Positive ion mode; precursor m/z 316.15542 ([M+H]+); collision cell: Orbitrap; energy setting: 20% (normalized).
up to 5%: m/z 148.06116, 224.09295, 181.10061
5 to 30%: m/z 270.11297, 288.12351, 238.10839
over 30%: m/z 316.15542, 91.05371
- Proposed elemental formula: C19H17N5
- Tentative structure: N#Cc1cnc(N(Cc2ccccc2)Cc2ccccc2)nc1N
